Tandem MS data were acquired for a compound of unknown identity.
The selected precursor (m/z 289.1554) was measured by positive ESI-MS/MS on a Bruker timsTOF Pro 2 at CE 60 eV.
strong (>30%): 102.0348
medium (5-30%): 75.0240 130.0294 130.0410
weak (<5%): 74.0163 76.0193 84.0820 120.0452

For [M+H]+ the neutral molecule weighs 289.1554 - 1.0073 = 288.1481.
formula_candidates=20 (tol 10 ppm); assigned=C16H20N2O3; error=+2.5 ppm; rdbe=8
Peak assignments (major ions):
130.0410 C9H6O+, loss of C7H15N2O2
130.0294 C8H4NO+, loss of C8H17NO2
102.0348 C7H4N+, loss of C9H17NO3
75.0240 C6H3+, loss of C10H18N2O3
Substructure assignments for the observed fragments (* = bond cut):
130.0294 *C(=O)c1ccc(C#N)cc1
102.0348 *c1ccc(C#N)cc1
75.0240 *c1ccc(*)cc1
Correct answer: COCC1CN(C(=O)c2ccc(C#N)cc2)CC(C)(C)O1 with formula C16H20N2O3
WARNING: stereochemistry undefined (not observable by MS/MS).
